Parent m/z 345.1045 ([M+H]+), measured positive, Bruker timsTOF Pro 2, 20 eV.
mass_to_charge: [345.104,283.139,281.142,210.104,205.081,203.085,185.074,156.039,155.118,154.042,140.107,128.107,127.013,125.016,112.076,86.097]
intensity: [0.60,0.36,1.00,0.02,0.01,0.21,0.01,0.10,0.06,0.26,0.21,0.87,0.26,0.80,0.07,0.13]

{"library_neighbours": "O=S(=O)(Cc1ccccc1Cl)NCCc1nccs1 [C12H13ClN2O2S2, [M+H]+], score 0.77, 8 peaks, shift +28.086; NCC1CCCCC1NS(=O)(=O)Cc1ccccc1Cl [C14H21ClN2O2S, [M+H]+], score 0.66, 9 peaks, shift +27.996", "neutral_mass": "344.0961", "candidate_formulas": "C12H19ClF6O2 (-1.6 ppm), C13H26ClO4PS (-1.7 ppm), C20H18ClFO2 (-2.1 ppm), C15H21ClN2O3S (+3.1 ppm), C15H15F3N2O4 (-3.4 ppm); 93 CHNOPSFCl formulas within 10 ppm", "formula": "C15H21ClN2O3S", "rdbe": "6", "smiles": "O=C(CCNS(=O)(=O)Cc1ccccc1Cl)N1CCCCC1"}
